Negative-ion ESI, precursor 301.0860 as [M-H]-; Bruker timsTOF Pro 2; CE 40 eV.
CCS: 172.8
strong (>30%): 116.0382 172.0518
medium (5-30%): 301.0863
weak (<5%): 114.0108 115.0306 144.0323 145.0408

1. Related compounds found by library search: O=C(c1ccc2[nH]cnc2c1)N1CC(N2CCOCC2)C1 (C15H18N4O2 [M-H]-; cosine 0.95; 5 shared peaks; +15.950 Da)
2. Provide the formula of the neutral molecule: C15H15ClN4O
3. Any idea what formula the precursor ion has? C15H14ClN4O-
4. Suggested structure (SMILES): CN(Cc1cc(Cl)cn1C)C(=O)c1ccc2[nH]cnc2c1
